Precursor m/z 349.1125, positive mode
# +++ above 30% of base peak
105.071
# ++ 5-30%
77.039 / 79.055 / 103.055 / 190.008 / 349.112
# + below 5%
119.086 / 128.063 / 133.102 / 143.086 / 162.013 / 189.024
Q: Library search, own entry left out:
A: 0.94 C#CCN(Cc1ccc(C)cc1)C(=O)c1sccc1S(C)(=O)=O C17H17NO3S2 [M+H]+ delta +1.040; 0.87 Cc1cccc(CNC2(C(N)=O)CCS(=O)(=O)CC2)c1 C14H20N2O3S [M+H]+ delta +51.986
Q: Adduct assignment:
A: [M+H]+
Q: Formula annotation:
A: C19H16N4OS
Q: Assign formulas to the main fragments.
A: 190.008 C8H4N3OS+; 105.071 C8H9+; 103.055 C8H7+; 79.055 C6H7+; 77.039 C6H5+
Q: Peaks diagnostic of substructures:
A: 77.039 = phenyl
Q: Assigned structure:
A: C#CCN(Cc1ccc(C)cc1)C(=O)c1csc(-c2cnccn2)n1
Q: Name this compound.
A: N-[(4-methylphenyl)methyl]-N-(prop-2-yn-1-yl)-2-(pyrazin-2-yl)-1,3-thiazole-4-carboxamide
Q: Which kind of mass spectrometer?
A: Bruker timsTOF Pro 2
Q: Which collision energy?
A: stepped 20/40/60 eV
Q: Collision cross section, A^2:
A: 187.4
